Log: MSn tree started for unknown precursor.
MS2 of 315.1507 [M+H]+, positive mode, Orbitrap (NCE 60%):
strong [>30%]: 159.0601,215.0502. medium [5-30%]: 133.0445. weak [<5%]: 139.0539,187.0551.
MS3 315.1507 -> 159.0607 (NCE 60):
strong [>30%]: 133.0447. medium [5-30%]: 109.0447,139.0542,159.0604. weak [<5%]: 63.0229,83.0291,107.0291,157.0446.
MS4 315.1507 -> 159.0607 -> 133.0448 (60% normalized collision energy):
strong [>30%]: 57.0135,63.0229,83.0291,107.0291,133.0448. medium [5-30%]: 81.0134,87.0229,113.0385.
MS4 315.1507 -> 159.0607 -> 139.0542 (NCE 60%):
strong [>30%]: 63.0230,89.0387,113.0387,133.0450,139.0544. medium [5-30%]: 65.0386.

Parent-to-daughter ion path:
C18H20FN2O2+ -(C7H12N2O2)-> C11H8F+ -(C2H2)-> C9H6F+
C18H20FN2O2+ -(C7H12N2O2)-> C11H8F+ -(FH)-> C11H7+
FORMULA: C18H19FN2O2
SMILES: O=C(c1ccc(Oc2ccc(F)cc2)cc1)N1CCCNCC1
